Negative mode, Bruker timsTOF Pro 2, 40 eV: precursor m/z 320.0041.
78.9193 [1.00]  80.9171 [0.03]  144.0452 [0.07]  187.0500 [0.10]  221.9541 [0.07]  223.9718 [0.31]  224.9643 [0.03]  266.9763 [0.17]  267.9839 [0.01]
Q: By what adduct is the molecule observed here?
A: [M-H]-
Q: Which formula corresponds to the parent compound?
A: C13H12BrN3O2
Q: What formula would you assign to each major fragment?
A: 266.9763 C10H8BrN2O2-; 223.9718 C9H7BrNO-; 221.9541 C9H5BrNO-; 187.0500 C10H7N2O2-; 144.0452 C9H6NO-; 78.9193 Br-
Q: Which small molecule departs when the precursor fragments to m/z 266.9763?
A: C3H3N
Q: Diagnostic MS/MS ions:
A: 78.9193 = bromide
Q: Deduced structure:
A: N#CCCN1C(=O)CC(c2cccc(Br)c2)NC1=O
